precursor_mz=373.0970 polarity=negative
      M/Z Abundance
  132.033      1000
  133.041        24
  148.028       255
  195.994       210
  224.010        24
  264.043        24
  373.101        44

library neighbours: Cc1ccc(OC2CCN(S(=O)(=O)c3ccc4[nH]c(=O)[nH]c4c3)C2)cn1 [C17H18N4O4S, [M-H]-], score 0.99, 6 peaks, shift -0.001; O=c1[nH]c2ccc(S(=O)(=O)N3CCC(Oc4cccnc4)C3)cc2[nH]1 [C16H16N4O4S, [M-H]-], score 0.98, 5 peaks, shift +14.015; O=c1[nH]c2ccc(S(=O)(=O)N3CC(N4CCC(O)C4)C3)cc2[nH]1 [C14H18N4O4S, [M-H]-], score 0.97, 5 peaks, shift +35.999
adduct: [M-H]-
neutral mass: 374.1049
candidate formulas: C14H22ClF3N2O2S (0.0 ppm), C17H18N4O4S (-1.6 ppm), C17H15F5N2O2 (-2.9 ppm); 137 CHNOPSFCl formulas within 10 ppm
formula: C17H18N4O4S
groups: sulfonamide, benzene ring, pyridine, pyrrolidine, imidazole
smiles: c1cnc(C)c(OC2CCN(S(=O)(=O)c3ccc4[nH]c(=O)[nH]c4c3)C2)c1
name: 5-({3-[(2-methylpyridin-3-yl)oxy]pyrrolidin-1-yl}sulfonyl)-2,3-dihydro-1H-1,3-benzodiazol-2-one
instrument: Bruker timsTOF Pro 2
collision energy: 40 eV
ccs: 183.4
